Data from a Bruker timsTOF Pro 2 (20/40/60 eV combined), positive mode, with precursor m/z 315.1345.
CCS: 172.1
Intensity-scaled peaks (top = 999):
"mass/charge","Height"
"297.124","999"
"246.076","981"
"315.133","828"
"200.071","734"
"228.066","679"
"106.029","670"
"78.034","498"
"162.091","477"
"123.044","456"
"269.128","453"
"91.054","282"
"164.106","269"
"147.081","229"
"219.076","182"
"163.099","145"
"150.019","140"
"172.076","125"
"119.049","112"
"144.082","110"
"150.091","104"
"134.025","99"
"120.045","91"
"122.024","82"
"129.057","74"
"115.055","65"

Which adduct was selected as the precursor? [M+H]+
What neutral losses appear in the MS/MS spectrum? H2O (water) to 297.124; CH2O2 (formic acid (or H2O + CO)) to 269.128
Molecular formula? C17H18N2O4
Which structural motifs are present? carboxylic acid; amide; pyridine; pyrrolidine; furan
Inferred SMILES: CCc1ccc(C2CCCN2C(=O)c2ccc(C(=O)O)nc2)o1
